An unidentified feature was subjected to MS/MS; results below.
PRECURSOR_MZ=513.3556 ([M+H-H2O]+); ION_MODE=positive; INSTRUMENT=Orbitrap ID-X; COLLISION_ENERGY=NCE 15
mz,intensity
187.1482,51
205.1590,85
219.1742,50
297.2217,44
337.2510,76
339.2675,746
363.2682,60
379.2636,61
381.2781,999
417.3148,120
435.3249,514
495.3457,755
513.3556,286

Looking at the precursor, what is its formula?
C32H49O5+
Peak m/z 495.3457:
C32H47O4+
What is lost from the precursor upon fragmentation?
H2O (water) to 495.3457
Formula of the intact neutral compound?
C32H50O6
Total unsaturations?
8
Pathway, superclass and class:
Terpenoids; Triterpenoids; Fusidane triterpenoids
Canonical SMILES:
CC(=O)OC(C1CC(C)C2=C3CC(O)C4C5(C)CCC(=O)C(C)(C)C5CCC4(C)C3(C)CC2O1)C(C)(C)O
Which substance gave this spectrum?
Alisol F 24-acetate
In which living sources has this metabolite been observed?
Phellodendron amurense
